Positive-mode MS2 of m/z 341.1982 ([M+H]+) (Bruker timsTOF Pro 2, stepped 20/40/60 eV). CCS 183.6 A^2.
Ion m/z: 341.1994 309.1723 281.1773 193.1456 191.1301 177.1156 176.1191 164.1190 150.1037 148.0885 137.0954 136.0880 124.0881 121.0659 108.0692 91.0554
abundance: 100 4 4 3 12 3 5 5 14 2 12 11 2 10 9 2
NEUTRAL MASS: 340.1899
FORMULA: C19H24N4O2
RDBE: 10
SMILES: COC(C(=O)N1CCN(c2cc(C)nc(C)n2)CC1)c1ccccc1
